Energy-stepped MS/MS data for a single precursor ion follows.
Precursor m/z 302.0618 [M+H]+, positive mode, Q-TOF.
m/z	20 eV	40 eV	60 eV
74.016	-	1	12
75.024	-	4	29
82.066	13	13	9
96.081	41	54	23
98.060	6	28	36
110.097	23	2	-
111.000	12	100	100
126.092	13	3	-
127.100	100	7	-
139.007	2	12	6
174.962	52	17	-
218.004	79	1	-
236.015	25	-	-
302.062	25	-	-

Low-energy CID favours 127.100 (C7H13NO+), whereas high-energy CID favours 111.000 (C6H4Cl+).
Fragmentation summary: 236.015 C8H11ClNO3S+, 218.004 C8H9ClNO2S+, 174.962 C6H4ClO2S+, 127.100 C7H13NO+, 126.092 C7H12NO+, 111.000 C6H4Cl+, 110.097 C7H12N+, 98.060 C5H8NO+
Deduce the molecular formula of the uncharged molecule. C13H16ClNO3S
Assigned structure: c1cc(S(=O)(=O)N2CCOC3(CCC3)C2)ccc1Cl
